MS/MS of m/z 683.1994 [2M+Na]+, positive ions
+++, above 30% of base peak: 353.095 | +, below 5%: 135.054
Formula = C14H19FN2O4S
Smiles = COCC1(C(N)=O)CCCN1S(=O)(=O)c1cc(F)ccc1C
Instrument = Bruker timsTOF Pro 2
Collision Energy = 20/40/60 eV combined
Ccs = 247.0
